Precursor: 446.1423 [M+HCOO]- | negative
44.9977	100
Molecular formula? C17H27N3O4S2
Q: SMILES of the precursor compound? CS(=O)(=O)N1CCC(C(=O)N2CCN(CC(O)c3cccs3)CC2)CC1
Instrument: Orbitrap ID-X
Collision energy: 20% (normalized)
